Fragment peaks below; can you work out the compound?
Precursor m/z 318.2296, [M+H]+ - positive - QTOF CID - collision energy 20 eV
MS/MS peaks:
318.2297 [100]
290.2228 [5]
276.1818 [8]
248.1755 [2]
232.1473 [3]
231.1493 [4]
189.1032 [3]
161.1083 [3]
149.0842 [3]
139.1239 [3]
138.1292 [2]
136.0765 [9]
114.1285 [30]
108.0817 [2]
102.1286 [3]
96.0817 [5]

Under [M+H]+, neutral M equals 318.2296 - 1.0073 = 317.2223 Da.
Formula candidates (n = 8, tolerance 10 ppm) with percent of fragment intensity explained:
C14H28FN5O2 -1.2 ppm, 66%
C17H27N5O +2.4 ppm, 100%
C15H32N3O2P -2.8 ppm, 66%
C16H31NO5 +6.6 ppm, 63%
Note: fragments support C17H27N5O best. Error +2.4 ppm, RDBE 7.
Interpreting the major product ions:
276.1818 C14H22N5O+, loss of propene (C3H6)
136.0765 C8H10NO+, loss of C9H18N4
114.1285 C7H16N+, loss of C10H12N4O
96.0817 C6H10N+, loss of C11H18N4O
Substructures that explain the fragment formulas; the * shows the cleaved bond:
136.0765 *Cc1noc2c1CCCC2
114.1285 *CN(C(C)C)C(C)C
Annotation: CC(C)N(Cc1cn(Cc2noc3c2CCCC3)nn1)C(C)C, C17H27N5O
